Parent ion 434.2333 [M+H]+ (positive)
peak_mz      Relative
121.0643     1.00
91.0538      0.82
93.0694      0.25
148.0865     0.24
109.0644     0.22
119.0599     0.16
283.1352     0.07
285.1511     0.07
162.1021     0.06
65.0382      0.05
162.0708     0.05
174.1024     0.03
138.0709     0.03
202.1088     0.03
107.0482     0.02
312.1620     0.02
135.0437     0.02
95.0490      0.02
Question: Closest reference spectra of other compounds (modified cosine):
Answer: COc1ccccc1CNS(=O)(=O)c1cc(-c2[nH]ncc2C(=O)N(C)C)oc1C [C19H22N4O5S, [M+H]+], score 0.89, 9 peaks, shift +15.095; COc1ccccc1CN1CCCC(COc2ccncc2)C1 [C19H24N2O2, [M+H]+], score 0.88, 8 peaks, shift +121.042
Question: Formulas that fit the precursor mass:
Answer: C18H33FN5O4P (+1.4 ppm), C25H33F2NOS (+2.1 ppm), C15H35N3O11 (-2.6 ppm), C25H28FN5O (-4.1 ppm), C28H32FNS (+4.8 ppm); 45 CHNOPSFCl formulas within 5 ppm
Question: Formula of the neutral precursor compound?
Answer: C25H28FN5O
Question: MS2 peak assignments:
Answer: 121.0643 C8H9O+; 93.0694 C7H9+; 91.0538 C7H7+
Question: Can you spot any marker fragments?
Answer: 91.0538 = benzyl/tropylium
Question: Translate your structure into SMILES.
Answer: COc1ccccc1CN1CCc2nc(N3CCN(c4ccccc4F)CC3)ncc2C1
Question: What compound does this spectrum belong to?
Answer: 1-(2-FLUOROPHENYL)-4-{6-[(2-METHOXYPHENYL)METHYL]-5H,6H,7H,8H-PYRIDO[4,3-D]PYRIMIDIN-2-YL}PIPERAZINE
Question: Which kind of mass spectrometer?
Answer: Orbitrap ID-X
Question: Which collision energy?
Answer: NCE 60%
